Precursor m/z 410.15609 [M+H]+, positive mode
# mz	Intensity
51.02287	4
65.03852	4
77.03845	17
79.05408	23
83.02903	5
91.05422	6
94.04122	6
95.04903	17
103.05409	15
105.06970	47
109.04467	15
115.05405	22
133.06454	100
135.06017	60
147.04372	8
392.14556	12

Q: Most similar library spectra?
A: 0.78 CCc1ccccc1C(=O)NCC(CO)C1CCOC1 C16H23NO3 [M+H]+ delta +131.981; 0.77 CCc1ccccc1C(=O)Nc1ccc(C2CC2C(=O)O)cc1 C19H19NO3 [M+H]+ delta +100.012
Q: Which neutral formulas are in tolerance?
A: C22H23F4NS (+0.2 ppm), C24H21F2NO3 (-0.3 ppm), C14H27F4N3O2S2 (+1.8 ppm), C19H24F5NOS (-2.6 ppm), C16H28FN3O4S2 (-4.2 ppm); 70 CHNOPSFCl formulas within 5 ppm
Q: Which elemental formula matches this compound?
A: C24H21F2NO3
Q: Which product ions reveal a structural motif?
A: 109.04467 = fluorobenzyl, 91.05422 = benzyl/tropylium, 77.03845 = phenyl
Q: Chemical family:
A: Lactams / Beta lactams
Q: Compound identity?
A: Ezetimibe
Q: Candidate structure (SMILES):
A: O=C1C(CCC(O)c2ccc(F)cc2)C(c2ccc(O)cc2)N1c1ccc(F)cc1
Q: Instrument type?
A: Orbitrap ID-X, MSn scans merged into one pseudo-MS2
Q: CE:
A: merged NCE 15/20/40/60
